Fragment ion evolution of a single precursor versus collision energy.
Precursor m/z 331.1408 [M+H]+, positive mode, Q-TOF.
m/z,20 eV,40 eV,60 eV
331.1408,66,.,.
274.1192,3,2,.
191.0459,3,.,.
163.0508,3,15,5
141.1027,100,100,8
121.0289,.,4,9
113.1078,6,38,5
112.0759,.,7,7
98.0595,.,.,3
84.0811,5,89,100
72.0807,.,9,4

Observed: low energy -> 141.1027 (C7H13N2O+) base peak; high energy -> 84.0811 (C5H10N+) base peak.
Peak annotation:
163.0508 C8H7N2O2+; 141.1027 C7H13N2O+; 113.1078 C6H13N2+; 84.0811 C5H10N+
Which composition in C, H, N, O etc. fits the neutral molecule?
C16H18N4O4
Molecular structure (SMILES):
CC1(C)CNC(=O)C1NCc1nc(-c2ccc3c(c2)OCO3)no1
Annotated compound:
3-({[3-(1,3-dioxaindan-5-yl)-1,2,4-oxadiazol-5-yl]methyl}amino)-4,4-dimethylpyrrolidin-2-one
